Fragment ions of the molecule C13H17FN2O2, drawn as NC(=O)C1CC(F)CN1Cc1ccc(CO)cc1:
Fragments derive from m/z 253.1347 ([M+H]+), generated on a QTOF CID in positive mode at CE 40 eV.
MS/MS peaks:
77.039[98%] / 79.054[8%] / 91.054[83%] / 93.070[100%] / 103.054[6%] / 121.065[57%]
